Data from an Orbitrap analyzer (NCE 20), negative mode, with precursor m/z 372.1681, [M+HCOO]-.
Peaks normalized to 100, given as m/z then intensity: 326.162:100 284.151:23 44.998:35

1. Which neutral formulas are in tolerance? C14H30FNO2S2 (-0.9 ppm), C17H21N5O2 (+1.1 ppm), C11H27Cl2N7 (-1.8 ppm), C16H26ClN3O2 (-4.5 ppm); 13 CHNOPSFCl formulas within 5 ppm
2. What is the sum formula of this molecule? C17H21N5O2
3. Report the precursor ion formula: C18H22N5O4-
4. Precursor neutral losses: CH2O2 (formic acid from the adduct) to 326.162
5. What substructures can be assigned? amide, benzene ring, piperidine
6. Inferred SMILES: C1CCC(C(=O)NCc2cccc(-n3cncn3)c2)N(C(C)=O)C1
